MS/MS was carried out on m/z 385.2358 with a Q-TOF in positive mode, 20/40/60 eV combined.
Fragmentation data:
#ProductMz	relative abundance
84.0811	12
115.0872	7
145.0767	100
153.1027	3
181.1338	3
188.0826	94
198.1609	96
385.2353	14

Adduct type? [M+H]+. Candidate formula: C20H28N6O2. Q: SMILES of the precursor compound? CCN1CCN(C2CCN(C(=O)NCc3nc4ccccc4n3C)CC2)C1=O.
